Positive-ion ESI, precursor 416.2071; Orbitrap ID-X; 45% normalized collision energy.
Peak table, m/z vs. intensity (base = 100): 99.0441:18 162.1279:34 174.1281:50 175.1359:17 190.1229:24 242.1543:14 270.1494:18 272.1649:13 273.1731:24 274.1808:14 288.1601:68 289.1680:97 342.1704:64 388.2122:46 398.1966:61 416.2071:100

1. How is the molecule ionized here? [M+H]+
2. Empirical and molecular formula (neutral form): C23H29NO6
3. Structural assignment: COC1=C(C)C(=O)OC12C(=O)C(C)=C1CCCCN3C(C4CC(C)C(=O)O4)CCC132
4. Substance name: Protostemotinine
5. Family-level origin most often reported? Stemonaceae
